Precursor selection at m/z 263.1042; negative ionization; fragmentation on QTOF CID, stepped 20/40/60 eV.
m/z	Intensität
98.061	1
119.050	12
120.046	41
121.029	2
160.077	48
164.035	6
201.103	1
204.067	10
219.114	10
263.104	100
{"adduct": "[M-H]-", "formula": "C13H16N2O4", "smiles": "c1(C(=O)O)ccc(C(=O)NC(C)(C)CC(N)=O)cc1"}
